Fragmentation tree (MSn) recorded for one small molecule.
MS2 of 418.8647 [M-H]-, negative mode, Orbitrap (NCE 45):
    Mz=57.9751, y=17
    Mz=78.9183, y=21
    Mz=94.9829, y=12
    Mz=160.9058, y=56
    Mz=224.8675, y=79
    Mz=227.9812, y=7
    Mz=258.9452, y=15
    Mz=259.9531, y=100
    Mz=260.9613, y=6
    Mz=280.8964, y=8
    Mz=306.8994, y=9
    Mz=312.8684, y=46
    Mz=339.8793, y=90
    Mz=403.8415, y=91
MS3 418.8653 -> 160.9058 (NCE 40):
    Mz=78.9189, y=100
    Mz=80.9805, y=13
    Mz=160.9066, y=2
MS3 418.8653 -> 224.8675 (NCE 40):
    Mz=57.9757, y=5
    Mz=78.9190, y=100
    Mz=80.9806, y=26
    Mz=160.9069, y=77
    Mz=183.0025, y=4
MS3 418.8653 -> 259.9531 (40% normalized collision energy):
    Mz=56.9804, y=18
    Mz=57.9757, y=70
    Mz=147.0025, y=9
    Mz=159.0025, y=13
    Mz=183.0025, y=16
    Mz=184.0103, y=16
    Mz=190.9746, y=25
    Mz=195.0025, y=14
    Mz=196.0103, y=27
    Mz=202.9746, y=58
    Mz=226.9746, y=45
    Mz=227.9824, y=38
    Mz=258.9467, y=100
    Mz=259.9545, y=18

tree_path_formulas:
C12H8BrN2O2S4- -(C8H6N2O2S3)-> C4H2BrS-
C12H8BrN2O2S4- -(C8H6N2S2)-> C4H2BrO2S2-
C12H8BrN2O2S4- -(CH4BrO2S)-> C11H4N2S3-
FORMULA: C12H9BrN2O2S4
SMILES: s1c(SC)nc2ccc(NS(=O)(=O)c3ccc(Br)s3)cc12
NAME: Cyto6H6
